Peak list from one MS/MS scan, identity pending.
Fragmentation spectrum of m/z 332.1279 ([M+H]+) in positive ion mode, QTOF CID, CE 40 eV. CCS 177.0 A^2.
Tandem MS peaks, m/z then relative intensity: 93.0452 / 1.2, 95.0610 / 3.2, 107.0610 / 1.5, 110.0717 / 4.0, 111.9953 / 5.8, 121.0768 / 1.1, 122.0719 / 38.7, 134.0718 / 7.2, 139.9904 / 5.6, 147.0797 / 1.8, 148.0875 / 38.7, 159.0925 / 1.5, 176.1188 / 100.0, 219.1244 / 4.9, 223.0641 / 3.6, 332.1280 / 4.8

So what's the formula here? C16H18ClN5O. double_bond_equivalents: 10. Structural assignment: Cc1ccc(N2CCCC(NC(=O)c3ccc(Cl)cn3)C2)nn1. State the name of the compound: 5-chloro-N-[1-(6-methylpyridazin-3-yl)piperidin-3-yl]pyridine-2-carboxamide.
